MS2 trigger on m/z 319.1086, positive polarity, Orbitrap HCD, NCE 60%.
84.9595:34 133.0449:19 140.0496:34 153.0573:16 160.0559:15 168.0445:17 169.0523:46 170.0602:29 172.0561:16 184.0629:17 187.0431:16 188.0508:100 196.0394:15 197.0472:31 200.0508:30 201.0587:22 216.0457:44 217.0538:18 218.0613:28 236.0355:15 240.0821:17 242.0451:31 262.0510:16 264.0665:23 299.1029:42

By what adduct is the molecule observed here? [M+H]+. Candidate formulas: C12H20ClN4O2P (+0.3 ppm), C16H15FN2O4 (-0.8 ppm), C13H19ClF4O2 (+1.1 ppm), C18H19ClO3 (-3.0 ppm), C11H24ClFN2OS2 (+3.3 ppm); 34 CHNOPSFCl formulas within 5 ppm. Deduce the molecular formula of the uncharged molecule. C16H15FN2O4. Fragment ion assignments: 299.1029 C16H15N2O4+, 264.0665 C13H11FNO4+, 242.0451 C13H8NO4+, 218.0613 C12H9FNO2+, 216.0457 C12H7FNO2+, 200.0508 C12H7FNO+, 197.0472 C12H7NO2+, 188.0508 C11H7FNO+. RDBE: 10. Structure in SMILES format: CC1COc2c(C3(N)CC3)c(F)cc3c(=O)c(C(=O)O)cn1c23. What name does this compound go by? Pazufloxacin.
